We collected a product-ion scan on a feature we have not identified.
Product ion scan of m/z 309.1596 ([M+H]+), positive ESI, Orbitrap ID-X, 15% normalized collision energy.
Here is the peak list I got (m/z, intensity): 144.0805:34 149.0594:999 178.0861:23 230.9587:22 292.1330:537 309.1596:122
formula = C19H20N2O2
smiles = c1ccc2c(CCNCc3ccc4c(c3)OCCO4)c[nH]c2c1
